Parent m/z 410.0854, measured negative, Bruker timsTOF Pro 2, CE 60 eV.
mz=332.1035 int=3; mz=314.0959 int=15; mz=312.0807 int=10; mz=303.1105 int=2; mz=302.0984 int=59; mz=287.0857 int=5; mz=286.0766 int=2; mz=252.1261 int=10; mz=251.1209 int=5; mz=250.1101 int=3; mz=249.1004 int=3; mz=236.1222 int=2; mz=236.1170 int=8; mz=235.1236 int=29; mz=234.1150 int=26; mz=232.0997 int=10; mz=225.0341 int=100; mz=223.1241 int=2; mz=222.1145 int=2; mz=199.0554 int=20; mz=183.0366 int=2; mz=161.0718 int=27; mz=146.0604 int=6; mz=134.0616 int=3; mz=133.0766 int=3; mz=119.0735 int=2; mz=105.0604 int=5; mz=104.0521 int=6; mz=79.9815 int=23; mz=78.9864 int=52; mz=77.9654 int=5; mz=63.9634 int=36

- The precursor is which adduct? [M-H]-
- Assigned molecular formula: C17H21N3O5S2
- Identify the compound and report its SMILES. Cc1ccc(C(=O)Nc2cc(S(N)(=O)=O)cc(C)c2C)cc1NS(C)(=O)=O
- Name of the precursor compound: N-(2,3-dimethyl-5-sulfamoylphenyl)-3-methanesulfonamido-4-methylbenzamide
